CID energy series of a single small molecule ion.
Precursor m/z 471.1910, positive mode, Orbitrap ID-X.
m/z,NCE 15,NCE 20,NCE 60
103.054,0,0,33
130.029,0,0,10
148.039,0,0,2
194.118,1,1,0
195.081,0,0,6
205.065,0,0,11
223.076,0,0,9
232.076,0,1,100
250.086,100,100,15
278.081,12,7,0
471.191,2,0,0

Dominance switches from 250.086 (C16H12NO2+) to 232.076 (C16H10NO+) across the collision energy range.
Q: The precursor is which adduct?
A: [M+H]+
Q: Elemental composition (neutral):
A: C28H26N2O5
Q: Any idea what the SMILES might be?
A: CCCCOC(=O)c1ccc(NC(=O)C(Cc2ccccc2)N2C(=O)c3ccccc3C2=O)cc1
